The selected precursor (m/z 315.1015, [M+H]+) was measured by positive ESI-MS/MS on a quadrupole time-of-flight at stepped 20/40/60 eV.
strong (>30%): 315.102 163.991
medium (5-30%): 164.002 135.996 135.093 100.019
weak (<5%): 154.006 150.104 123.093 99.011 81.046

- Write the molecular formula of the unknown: C16H15ClN4O
- Top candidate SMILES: N#Cc1ccc(Cl)c(C(=O)N2CCCC(c3ccn[nH]3)C2)c1
